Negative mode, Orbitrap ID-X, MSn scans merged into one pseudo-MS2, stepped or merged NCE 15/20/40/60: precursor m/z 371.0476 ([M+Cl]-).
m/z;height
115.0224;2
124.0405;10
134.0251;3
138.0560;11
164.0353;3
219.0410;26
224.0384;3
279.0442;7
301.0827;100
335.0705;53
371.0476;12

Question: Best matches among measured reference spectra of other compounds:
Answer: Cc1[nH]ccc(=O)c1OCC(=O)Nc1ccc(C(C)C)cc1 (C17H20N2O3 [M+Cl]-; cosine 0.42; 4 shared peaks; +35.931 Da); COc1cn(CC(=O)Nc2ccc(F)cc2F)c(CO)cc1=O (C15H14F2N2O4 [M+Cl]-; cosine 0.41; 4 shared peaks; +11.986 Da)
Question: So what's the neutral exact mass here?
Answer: 336.0780
Question: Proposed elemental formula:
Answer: C15H16N2O5S
Question: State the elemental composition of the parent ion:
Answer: C15H16ClN2O5S-
Question: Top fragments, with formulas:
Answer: 335.0705 C15H15N2O5S-, 301.0827 C15H13N2O5-, 219.0410 C10H7N2O4-, 138.0560 C7H8NO2-, 124.0405 C6H6NO2-
Question: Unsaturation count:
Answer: 9
Question: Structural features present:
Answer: amide, imide, thioether, benzene ring
Question: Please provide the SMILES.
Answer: CC1SC(C)C(=O)N(CC(=O)Nc2ccc3c(c2)OCO3)C1=O
